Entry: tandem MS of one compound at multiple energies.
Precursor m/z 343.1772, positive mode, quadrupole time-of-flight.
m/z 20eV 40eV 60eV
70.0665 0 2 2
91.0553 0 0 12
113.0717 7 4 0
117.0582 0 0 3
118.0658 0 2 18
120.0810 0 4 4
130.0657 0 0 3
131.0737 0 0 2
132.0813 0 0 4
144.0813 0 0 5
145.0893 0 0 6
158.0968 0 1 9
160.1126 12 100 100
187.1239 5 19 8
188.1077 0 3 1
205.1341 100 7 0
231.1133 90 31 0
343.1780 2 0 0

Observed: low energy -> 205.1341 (C12H17N2O+) base peak; high energy -> 160.1126 (C11H14N+) base peak.
{"adduct": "[M+H]+", "formula": "C18H22N4O3", "smiles": "Cc1ccc(N2CCCC(NC(=O)NCc3cc(C)on3)C2=O)cc1"}
